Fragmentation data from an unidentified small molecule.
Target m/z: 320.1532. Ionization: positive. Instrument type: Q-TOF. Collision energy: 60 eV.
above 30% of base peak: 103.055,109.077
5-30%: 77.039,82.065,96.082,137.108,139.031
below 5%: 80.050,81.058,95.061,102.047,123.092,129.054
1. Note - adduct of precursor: [M+H]+
2. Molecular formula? C17H22ClN3O
3. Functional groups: amide; benzene ring; pyrazole; aryl chloride
4. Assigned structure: CCn1nc(C)c(CC(=O)NC(C)c2ccc(Cl)cc2)c1C
